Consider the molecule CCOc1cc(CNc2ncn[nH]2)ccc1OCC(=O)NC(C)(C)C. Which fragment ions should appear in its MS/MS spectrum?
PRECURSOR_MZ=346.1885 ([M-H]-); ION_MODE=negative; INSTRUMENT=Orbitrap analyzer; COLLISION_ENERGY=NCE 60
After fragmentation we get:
82.0279(1.00), 83.0357(0.81), 95.0356(0.04), 201.0411(0.03), 280.0718(0.16)
